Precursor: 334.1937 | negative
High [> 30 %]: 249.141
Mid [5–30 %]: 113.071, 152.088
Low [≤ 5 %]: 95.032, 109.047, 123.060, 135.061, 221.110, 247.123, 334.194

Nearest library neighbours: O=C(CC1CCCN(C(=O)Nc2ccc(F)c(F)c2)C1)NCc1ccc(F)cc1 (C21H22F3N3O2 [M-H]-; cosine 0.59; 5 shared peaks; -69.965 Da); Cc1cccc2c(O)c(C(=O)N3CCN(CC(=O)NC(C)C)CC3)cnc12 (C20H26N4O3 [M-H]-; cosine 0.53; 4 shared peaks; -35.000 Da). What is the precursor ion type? [M-H]-. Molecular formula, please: C18H26FN3O2. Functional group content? amide, urea, benzene ring, pyrrolidine, aryl fluoride. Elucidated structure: c1ccc(CCCNC(=O)C2CCCN2C(=O)NC(C)C)cc1F. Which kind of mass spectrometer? Bruker timsTOF Pro 2. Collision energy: 20/40/60 eV combined. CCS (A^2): 185.3.
